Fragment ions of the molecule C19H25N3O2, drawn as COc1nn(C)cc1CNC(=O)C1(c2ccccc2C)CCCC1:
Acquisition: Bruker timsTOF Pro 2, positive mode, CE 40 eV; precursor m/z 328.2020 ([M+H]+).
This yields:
mz	INTENSITY	annotation
97.076	25	C5H9N2+
98.048	58	C4H6N2O+
105.070	110	C8H9+
113.071	559	C5H9N2O+
125.071	999	C6H9N2O+
159.118	155	C12H15+
